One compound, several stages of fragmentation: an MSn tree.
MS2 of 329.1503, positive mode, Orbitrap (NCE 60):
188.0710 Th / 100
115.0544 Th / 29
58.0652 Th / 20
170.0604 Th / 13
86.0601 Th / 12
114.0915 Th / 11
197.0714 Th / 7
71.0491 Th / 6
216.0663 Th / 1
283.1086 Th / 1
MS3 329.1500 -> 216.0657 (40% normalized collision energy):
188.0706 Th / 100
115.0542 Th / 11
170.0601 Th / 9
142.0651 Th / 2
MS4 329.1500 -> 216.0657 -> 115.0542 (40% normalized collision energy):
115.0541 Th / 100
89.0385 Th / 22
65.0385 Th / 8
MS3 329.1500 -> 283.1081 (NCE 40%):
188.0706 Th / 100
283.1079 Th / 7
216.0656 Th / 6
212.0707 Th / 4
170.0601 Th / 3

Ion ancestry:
C18H21N2O4+ -(C6H11NO)-> C12H10NO3+
C18H21N2O4+ -(C2H6O)-> C16H15N2O3+
adduct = [M+H]+
formula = C18H20N2O4
smiles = O=C(c1cc(Oc2ccccc2)ccn1)N1CCOCC1CCO
